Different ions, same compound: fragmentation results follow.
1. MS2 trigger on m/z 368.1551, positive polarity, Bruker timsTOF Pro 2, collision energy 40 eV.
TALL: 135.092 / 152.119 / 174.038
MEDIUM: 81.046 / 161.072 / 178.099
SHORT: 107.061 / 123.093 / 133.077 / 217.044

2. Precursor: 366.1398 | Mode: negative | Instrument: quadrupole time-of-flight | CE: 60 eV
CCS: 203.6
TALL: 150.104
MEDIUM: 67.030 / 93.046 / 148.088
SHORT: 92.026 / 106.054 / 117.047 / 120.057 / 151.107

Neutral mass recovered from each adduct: 367.1478 from 368.1551 as [M+H]+; 367.1471 from 366.1398 as [M-H]-.
1. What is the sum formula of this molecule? C19H21N5OS
2. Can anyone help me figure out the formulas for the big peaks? from the [M+H]+ precursor, 178.099 C9H12N3O+; 174.038 C10H8NS+; 152.119 C8H14N3+; 135.092 C8H11N2+; 81.046 C4H5N2+
3. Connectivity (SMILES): s1cc(CNC(=O)N2CCCCC2c2cc[nH]n2)nc1-c1ccccc1
4. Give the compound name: N-[(2-phenyl-1,3-thiazol-4-yl)methyl]-2-(1H-pyrazol-3-yl)piperidine-1-carboxamide
